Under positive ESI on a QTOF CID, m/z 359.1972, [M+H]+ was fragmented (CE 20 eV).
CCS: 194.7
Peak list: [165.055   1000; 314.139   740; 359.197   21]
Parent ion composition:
C20H27N2O4+
Can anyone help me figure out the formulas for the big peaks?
314.139 C18H20NO4+, 165.055 C9H9O3+
The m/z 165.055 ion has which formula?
C9H9O3+
Anyone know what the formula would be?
C20H26N2O4
Rings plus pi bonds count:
9
Structure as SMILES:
COc1ccc(C(CNC(=O)c2ccc(OC)c(OC)c2)N(C)C)cc1
